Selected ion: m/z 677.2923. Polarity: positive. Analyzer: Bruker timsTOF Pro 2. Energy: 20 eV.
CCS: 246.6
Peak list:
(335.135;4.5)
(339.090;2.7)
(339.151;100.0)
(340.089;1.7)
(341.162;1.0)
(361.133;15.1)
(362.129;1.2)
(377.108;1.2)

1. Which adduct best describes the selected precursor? [2M+H]+
2. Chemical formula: C20H19FN2O2
3. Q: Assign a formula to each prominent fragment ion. 339.151 C20H20FN2O2+
